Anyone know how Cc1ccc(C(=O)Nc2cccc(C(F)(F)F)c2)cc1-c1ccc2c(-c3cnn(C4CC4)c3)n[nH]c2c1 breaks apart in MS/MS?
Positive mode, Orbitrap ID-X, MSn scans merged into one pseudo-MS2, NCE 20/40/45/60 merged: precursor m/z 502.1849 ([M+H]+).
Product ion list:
63.0229[13]
90.0338[32]
152.0621[27]
153.0699[46]
168.0257[100]
180.0809[51]
187.0544[13]
189.0700[14]
258.0904[13]
273.1139[91]
301.1087[78]
502.1851[39]
